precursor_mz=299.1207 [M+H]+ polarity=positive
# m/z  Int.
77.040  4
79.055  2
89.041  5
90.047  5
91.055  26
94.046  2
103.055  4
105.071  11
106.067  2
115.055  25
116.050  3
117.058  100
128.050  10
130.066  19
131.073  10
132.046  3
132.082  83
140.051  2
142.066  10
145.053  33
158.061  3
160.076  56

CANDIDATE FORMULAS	C9H22N4O3S2 (+0.3 ppm), C14H16F2N2O3 (+1.8 ppm), C11H21Cl2FN4 (+2.3 ppm), C10H23N2O4PS (+6.1 ppm), C15H23O2PS (-7.4 ppm); 37 CHNOPSFCl formulas within 10 ppm
FORMULA	C14H16F2N2O3
FRAGMENTS	145.053 C9H7NO+, 132.082 C6H11FNO+, 117.058 C5H8FNO+
SMILES	CN1C(=O)CC(C(=O)NCC(F)(F)CO)c2ccccc21
NAME	N-(2,2-difluoro-3-hydroxypropyl)-1-methyl-2-oxo-1,2,3,4-tetrahydroquinoline-4-carboxamide
INSTRUMENT	Bruker timsTOF Pro 2
COLLISION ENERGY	60 eV
CCS	160.9
